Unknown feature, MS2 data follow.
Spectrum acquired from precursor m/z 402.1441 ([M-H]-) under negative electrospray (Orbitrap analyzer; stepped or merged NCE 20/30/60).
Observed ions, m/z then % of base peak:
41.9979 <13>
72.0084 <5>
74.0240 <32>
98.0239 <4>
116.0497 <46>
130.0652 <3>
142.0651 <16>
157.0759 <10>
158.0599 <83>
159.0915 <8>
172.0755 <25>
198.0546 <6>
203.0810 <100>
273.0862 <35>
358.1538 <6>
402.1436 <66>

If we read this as [M-H]-, the neutral should be 402.1441 + 1.0073 = 403.1514 Da.
For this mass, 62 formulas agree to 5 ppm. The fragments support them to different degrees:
C16H18FN9O3 -0.7 ppm, 89%
C18H21F4N3O3 -1.3 ppm, 89%
C19H17N9O2 +2.1 ppm, 89%
C23H21N3O4 -4.5 ppm, 100%
Note: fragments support C23H21N3O4 best. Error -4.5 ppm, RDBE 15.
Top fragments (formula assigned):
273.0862 C14H13N2O4-, loss of C9H7N
203.0810 C11H11N2O2-, loss of C12H9NO2
158.0599 C10H8NO-, loss of C13H12N2O3
116.0497 C8H6N-, loss of C15H14N2O4
74.0240 C2H4NO2-, loss of C21H16N2O2; glycinate
Bond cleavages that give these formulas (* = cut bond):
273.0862 *C(NC(=O)Cn1c(=O)cc(C)c2ccccc21)C(=O)O
203.0810 *NC(Cc1c[nH]c2ccccc12)C(=O)O
158.0599 *n1c(=O)cc(C)c2ccccc21
116.0497 *c1c[nH]c2ccccc12
The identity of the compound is Cc1cc(=O)n(CC(=O)NC(Cc2c[nH]c3ccccc23)C(=O)O)c2ccccc12, formula C23H21N3O4.
What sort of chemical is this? Organic acids and derivatives / Carboxylic acids and derivatives
